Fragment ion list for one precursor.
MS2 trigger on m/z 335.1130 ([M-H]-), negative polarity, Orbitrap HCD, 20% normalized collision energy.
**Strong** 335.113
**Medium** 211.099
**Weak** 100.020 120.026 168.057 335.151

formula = C13H16F4N4O2
name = 5-fluoro-6-methyl-2-[4-(4,4,4-trifluorobutanoyl)piperazin-1-yl]-3,4-dihydropyrimidin-4-one
smiles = Cc1nc(N2CCN(C(=O)CCC(F)(F)F)CC2)[nH]c(=O)c1F
